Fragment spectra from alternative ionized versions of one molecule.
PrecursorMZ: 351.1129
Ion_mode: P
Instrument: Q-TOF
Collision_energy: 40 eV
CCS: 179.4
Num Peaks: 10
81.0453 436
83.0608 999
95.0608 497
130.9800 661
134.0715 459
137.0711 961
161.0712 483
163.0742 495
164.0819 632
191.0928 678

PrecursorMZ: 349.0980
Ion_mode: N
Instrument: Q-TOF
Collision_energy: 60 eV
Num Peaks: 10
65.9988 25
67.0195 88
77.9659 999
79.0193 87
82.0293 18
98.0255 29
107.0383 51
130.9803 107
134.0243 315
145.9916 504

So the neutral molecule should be 350.1056 from 351.1129 as [M+H]+; 350.1053 from 349.0980 as [M-H]-.
1. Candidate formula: C15H18N4O4S
2. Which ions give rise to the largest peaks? from the [M-H]- precursor, 145.9916 C4H4NO3S-; 130.9803 C4H3O3S-; 79.0193 C5H3O-; 77.9659 NO2S-; 67.0195 C4H3O-
3. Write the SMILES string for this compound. C1CC1N1C(=O)CC(NS(=O)(=O)c2ccco2)C1c1ccnn1C
